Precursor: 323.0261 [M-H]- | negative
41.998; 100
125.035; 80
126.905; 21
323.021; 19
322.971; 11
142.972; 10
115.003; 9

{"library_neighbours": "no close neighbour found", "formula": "C14H13ClN2O3S", "fragments": "125.035 C5H5N2O2-, 41.998 CNO-", "class": "Organoheterocyclic compounds > Benzothiophenes > 1-benzothiophenes", "smiles": "COc1ccc2c(Cl)c(C(=O)NNC(=O)C3CC3)sc2c1", "instrument": "Orbitrap ID-X, MSn scans merged into one pseudo-MS2", "collision_energy": "merged NCE 20/30/40/60"}
